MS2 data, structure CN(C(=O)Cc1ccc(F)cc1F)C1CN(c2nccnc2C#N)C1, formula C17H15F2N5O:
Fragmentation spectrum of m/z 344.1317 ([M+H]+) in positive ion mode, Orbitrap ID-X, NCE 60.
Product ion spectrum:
| peak_mz | int | assignment |
| :--- | :--- | :--- |
| 44.0493 | 3 | C2H6N+ |
| 53.0384 | 2 | C4H5+ |
| 56.0492 | 4 | C3H6N+ |
| 58.0648 | 3 | C3H8N+ |
| 70.0648 | 11 | C4H8N+ |
| 80.0491 | 2 | C5H6N+ |
| 94.0396 | 4 | C4H4N3+ |
| 97.0392 | 9 |  |
| 105.0444 | 9 | C6H5N2+ |
| 127.0351 | 61 | C7H5F2+ |
| 132.0554 | 16 | C7H6N3+ |
| 133.0506 | 13 | C6H5N4+ |
| 150.0660 | 9 |  |
| 159.0663 | 100 | C8H7N4+ |
| 177.0770 | 2 |  |
| 186.0726 | 2 | C9H10F2NO+ |
